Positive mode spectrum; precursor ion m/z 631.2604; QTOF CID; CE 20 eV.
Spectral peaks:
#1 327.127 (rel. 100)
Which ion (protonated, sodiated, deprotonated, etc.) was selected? [2M+Na]+
Q: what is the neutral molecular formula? C15H20N4OS
Give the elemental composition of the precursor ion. C30H40N8NaO2S2+
